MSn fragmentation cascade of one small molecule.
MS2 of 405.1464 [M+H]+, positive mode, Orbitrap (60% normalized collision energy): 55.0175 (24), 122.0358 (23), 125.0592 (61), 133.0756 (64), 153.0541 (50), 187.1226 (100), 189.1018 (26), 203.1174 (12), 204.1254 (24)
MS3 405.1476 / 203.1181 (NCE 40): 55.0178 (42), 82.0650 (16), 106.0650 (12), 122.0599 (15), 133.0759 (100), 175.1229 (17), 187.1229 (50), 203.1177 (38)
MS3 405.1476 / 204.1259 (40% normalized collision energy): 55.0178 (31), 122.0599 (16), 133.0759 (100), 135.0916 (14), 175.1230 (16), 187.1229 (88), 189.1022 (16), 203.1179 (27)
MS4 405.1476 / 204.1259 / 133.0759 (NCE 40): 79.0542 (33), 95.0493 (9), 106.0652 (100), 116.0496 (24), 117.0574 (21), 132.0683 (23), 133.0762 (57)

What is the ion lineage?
C20H25N2O5S+, minus C8H10O4S gives C12H15N2O+
C20H25N2O5S+, minus C8H9O4S gives C12H16N2O+, minus C4H7O gives C8H9N2+
FORMULA	C20H24N2O5S
SMILES	COc1ccc(S(=O)(=O)Nc2ccc(C)c(N3CCCCC3=O)c2)c(OC)c1
